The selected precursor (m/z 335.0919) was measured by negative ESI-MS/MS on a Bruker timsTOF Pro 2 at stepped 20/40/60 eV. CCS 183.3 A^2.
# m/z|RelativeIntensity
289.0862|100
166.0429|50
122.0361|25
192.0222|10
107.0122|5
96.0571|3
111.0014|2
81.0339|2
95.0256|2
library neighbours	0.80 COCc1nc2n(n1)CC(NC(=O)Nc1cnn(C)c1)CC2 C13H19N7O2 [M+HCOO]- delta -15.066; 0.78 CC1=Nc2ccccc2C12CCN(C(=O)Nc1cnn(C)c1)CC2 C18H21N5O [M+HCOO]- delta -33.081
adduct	[M+HCOO]-
formula	C14H15ClN4O
precursor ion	C15H16ClN4O3-
smiles	C(=O)(Nc1cnn(C)c1)NC1(c2cccc(Cl)c2)CC1
name	3-[1-(3-chlorophenyl)cyclopropyl]-1-(1-methyl-1H-pyrazol-4-yl)urea
